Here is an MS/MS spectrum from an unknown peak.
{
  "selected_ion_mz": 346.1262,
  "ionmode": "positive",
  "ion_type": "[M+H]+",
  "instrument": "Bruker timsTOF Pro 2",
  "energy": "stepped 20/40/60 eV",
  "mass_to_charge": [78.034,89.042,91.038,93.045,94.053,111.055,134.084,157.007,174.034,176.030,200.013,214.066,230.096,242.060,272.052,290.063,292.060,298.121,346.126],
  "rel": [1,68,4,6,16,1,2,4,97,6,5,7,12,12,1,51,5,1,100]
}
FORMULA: C14H23N3O3S2
NAME: N-[5-(tert-butylsulfamoyl)pyridin-2-yl]-2-(methylsulfanyl)butanamide
SMILES: O=S(=O)(NC(C)(C)C)c1ccc(NC(=O)C(CC)SC)nc1
